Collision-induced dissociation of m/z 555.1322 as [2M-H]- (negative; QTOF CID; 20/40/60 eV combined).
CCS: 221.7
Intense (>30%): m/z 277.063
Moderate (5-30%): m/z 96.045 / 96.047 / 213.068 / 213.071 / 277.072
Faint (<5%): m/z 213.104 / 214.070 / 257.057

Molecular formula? C13H11FN2O4. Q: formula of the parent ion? C26H21F2N4O8-. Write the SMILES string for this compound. Cc1cc(CC(=O)Nc2cc(C(=O)O)ccc2F)no1.
